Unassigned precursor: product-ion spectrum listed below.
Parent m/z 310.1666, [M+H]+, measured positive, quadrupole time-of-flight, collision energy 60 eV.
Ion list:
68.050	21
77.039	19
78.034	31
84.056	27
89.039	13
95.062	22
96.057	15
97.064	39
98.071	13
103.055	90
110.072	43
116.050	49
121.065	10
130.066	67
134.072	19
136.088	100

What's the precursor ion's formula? C17H20N5O+. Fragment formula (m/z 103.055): C8H7+. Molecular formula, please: C17H19N5O. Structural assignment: Cc1nnc2n1CC(NC(=O)CCc1ccc(C#N)cc1)CC2.
